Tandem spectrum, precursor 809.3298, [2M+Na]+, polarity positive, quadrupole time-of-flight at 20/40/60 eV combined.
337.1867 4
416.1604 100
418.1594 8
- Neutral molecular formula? C19H27N3O4S
